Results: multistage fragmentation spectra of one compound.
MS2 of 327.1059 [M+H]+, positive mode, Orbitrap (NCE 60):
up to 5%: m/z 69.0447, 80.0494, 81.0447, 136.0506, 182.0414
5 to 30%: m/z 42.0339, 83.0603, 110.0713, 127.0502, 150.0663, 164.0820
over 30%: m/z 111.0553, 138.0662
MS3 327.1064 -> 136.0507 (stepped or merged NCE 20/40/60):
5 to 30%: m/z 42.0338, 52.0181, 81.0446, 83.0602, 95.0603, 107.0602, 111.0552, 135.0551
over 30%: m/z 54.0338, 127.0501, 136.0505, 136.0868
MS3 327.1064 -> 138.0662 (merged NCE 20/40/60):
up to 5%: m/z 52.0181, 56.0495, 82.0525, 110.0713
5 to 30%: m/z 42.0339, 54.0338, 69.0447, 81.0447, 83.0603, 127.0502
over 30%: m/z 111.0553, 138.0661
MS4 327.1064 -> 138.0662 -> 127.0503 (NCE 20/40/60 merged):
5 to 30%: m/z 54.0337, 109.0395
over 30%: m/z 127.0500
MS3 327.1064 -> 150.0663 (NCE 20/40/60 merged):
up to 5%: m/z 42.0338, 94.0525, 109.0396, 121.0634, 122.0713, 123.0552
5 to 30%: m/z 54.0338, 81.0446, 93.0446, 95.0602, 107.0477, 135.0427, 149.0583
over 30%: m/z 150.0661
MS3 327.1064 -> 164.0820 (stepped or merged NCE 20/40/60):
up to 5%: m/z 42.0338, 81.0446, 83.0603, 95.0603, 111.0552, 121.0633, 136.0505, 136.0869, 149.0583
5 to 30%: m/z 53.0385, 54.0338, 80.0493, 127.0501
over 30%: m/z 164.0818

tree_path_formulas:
C14H14F3N4O2+ -(C8H8F3NO)-> C6H6N3O+
C14H14F3N4O2+ -(C8H6F3NO)-> C6H8N3O+
C14H14F3N4O2+ -(C7H6F3NO)-> C7H8N3O+
C14H14F3N4O2+ -(C6H4F3NO)-> C8H10N3O+
{"formula": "C14H13F3N4O2", "smiles": "Cn1ccnc(N2CC(Oc3ccnc(C(F)(F)F)c3)C2)c1=O"}
